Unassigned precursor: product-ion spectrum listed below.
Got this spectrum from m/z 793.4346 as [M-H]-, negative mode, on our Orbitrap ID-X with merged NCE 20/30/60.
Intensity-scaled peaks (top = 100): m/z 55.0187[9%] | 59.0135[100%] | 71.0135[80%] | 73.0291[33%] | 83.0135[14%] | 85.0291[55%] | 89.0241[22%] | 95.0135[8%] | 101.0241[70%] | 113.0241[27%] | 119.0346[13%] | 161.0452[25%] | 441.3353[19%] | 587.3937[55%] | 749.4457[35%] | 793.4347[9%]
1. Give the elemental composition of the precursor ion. C42H65O14-
2. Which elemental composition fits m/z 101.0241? C4H5O3-
3. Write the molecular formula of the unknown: C42H66O14
4. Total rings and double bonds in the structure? 10
5. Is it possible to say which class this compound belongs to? Terpene glycosides
6. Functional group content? carboxylic acid; alcohol; glycoside
7. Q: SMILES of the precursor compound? CC1CCC2(C(=O)O)CCC3(C(=O)O)C(=CCC4C5(C)CCC(OC6OC(C)C(OC7OC(CO)C(O)C(O)C7O)C(O)C6O)C(C)(C)C5CCC43C)C2C1C
8. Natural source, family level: Rubiaceae
